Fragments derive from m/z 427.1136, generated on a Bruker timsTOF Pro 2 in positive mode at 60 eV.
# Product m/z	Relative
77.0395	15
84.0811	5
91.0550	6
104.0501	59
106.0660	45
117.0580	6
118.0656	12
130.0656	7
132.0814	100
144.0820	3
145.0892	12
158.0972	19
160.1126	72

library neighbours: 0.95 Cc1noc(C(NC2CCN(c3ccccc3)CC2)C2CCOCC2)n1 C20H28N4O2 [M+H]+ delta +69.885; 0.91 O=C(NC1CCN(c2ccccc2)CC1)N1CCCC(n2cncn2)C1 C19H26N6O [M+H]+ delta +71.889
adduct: [M+H]+
formula: C21H23BrN4O
precursor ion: C21H24BrN4O+
fragments: 160.1126 C11H14N+, 132.0814 C9H10N+, 104.0501 C7H6N+
smiles: C1CC(N(C)Cc2nc(-c3cccc(Br)c3)no2)CCN1c1ccccc1
